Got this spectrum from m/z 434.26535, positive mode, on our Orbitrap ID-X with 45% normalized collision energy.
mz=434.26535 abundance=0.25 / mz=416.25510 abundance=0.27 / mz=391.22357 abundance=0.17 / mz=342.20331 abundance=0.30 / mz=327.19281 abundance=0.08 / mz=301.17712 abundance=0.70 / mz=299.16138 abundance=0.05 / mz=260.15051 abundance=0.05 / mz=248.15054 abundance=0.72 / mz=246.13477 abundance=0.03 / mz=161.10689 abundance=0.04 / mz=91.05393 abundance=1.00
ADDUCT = [M+H]+
NEUTRAL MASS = 433.2590
CANDIDATE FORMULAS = C23H35N3O5 (+0.9 ppm), C24H31N7O (-2.2 ppm), C16H38ClF2N7S (+3.4 ppm), C17H37F2N3O7 (-4.3 ppm); 35 CHNOPSFCl formulas within 5 ppm
FORMULA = C24H31N7O
NEUTRAL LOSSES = H2O (water) to 416.25510; C7H8 (toluene) to 342.20331
DIAGNOSTIC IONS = 91.05393 = benzyl/tropylium
SMILES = CC1CCN(c2nc(C(=O)N3CCN(Cc4ccccc4)CC3)nc3c2cnn3C)CC1
